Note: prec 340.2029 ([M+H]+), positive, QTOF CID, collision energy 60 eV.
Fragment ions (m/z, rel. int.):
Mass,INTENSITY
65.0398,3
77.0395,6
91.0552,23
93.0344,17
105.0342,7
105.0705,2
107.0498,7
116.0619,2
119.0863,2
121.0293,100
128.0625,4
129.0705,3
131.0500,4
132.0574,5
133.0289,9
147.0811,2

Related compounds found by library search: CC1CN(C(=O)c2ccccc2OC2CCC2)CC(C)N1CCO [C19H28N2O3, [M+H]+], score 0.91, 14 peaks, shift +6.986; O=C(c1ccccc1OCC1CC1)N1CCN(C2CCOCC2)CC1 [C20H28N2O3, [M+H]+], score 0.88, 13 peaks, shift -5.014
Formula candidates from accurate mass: C20H25N3O2 (+2.8 ppm), C12H29N5O4S (+4.7 ppm), C15H25F4N3O (+6.6 ppm), C25H25N (-9.1 ppm), C13H30N3O5P (+9.8 ppm); 29 CHNOPSFCl formulas within 10 ppm
Composition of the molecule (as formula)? C20H25N3O2
Molecular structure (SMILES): Cc1nccn1C1CCCN(C(=O)c2ccccc2OCC2CC2)C1
